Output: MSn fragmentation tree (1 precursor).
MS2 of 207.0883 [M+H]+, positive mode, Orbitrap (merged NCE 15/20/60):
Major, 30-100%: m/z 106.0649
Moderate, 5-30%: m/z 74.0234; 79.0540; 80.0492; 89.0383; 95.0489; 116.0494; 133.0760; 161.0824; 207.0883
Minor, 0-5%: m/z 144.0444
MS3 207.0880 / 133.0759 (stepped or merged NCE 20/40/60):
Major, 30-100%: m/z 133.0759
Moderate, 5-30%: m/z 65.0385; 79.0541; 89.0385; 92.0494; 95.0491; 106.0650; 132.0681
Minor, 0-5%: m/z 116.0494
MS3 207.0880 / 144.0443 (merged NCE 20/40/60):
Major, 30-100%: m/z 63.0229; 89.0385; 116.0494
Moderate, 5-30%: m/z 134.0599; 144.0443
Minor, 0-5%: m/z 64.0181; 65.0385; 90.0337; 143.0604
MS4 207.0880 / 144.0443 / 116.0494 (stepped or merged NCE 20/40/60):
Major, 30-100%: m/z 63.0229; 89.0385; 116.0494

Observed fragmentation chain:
C9H11N4O2+, minus H5N3O gives C9H6NO+, minus CO gives C8H6N+
Provide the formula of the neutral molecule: C9H10N4O2
Proper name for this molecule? 4-Azido-L-phenylalanine
Identify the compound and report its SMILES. [N-]=[N+]=Nc1ccc(CC(N)C(=O)O)cc1
